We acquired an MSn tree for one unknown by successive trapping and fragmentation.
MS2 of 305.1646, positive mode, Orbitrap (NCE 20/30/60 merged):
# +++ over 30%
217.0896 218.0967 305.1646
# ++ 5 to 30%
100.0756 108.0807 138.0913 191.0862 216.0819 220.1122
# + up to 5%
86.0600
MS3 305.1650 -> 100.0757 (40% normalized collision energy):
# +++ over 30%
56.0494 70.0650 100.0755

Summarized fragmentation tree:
C20H21N2O+ -(C15H11N)-> C5H10NO+
1. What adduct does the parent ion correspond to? [M+H]+
2. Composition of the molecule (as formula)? C20H20N2O
3. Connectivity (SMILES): C1CN(CC#CCn2c3ccccc3c3ccccc32)CCO1
